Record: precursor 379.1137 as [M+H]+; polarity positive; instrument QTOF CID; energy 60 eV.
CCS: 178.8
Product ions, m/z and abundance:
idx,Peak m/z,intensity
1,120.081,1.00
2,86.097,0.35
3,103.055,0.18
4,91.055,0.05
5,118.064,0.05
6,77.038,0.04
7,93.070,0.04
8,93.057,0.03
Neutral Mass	378.1055
Precursor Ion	C17H24BrN4O+
Fragments	120.081 C8H10N+, 103.055 C8H7+, 86.097 C5H12N+
Diagnostic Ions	91.055 = benzyl/tropylium; 86.097 = leucine/isoleucine immonium; 77.038 = phenyl
Formula	C17H23BrN4O
Rdbe	8
Groups	amide; primary amine; benzene ring; pyrazole; aryl bromide
Smiles	CC(C)CC(N)C(=O)Nc1ccc(CCn2cc(Br)cn2)cc1
